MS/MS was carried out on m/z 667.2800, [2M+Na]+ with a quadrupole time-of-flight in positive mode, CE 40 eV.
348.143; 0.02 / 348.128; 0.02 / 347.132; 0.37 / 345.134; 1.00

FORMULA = C17H23ClN2O2
FRAGMENTS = 345.134 C17H23ClN2NaO2+
